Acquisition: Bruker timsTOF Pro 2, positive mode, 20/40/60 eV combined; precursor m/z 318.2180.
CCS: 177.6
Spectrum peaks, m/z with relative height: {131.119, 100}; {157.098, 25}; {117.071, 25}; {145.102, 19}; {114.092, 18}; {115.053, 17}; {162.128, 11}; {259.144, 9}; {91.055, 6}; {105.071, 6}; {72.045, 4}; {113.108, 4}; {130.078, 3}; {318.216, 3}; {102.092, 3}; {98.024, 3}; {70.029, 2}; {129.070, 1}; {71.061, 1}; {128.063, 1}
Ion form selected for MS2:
[M+H]+
So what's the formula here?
C18H27N3O2
Inferred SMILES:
Cc1ccccc1C1(CNC(=O)NCCC(=O)NC(C)C)CC1
